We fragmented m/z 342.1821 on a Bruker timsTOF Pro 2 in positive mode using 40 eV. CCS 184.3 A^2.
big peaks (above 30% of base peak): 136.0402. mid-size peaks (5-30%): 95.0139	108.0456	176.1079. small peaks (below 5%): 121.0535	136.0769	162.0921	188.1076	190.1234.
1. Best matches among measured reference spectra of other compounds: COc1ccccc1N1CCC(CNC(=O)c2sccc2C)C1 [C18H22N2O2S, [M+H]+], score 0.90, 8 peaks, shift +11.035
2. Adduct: [M+H]+
3. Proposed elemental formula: C19H23N3O3
4. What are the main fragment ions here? 190.1234 C12H16NO+, 188.1076 C12H14NO+, 176.1079 C11H14NO+, 136.0769 C8H10NO+, 136.0402 C7H6NO2+, 121.0535 C7H7NO+, 108.0456 C6H6NO+
5. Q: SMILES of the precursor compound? COc1ccc(C(=O)NCC2CCN(c3ccccc3OC)C2)cn1
6. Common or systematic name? 6-methoxy-N-{[1-(2-methoxyphenyl)pyrrolidin-3-yl]methyl}pyridine-3-carboxamide
